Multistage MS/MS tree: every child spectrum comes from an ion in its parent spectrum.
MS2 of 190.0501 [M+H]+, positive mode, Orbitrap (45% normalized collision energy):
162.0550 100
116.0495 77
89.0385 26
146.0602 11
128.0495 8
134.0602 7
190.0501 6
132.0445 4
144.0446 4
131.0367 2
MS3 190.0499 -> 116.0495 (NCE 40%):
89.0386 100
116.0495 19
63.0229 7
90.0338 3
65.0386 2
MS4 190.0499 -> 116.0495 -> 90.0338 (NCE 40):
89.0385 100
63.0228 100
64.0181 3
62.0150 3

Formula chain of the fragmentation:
C10H8NO3+ -(C2H2O3)-> C8H6N+ -(C2H2)-> C6H4N+
Neutral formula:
C10H7NO3
Give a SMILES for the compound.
O=C(O)c1ncc2ccccc2c1O
